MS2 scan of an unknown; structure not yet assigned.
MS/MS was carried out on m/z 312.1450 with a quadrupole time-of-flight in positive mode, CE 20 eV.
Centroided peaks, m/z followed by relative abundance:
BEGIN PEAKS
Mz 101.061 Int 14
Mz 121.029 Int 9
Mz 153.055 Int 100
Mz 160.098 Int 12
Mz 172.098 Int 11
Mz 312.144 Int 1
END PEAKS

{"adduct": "[M+H]+", "formula": "C15H21NO6", "groups": "ester; amide; alcohol; methoxy; furan", "smiles": "COC(=O)c1cc(CN(C)C(=O)C2(CO)CCCO2)oc1C"}
